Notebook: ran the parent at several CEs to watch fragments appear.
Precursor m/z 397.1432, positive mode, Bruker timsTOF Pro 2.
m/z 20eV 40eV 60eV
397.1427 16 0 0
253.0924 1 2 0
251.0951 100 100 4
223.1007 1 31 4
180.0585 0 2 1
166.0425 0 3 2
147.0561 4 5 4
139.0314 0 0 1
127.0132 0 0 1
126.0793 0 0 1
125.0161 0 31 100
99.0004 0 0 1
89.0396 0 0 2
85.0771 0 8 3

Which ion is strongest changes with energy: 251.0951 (C13H16ClN2O+) at the low end, 125.0161 (C7H6Cl+) at the high end.
adduct	[M+H]+
fragments	251.0951 C13H16ClN2O+, 223.1007 C12H16ClN2+, 125.0161 C7H6Cl+
formula	C21H21ClN4O2
smiles	c1cccc2c(=O)[nH]c(C(C)N3CCN(Cc4ccc(Cl)cc4)C(=O)C3)nc12
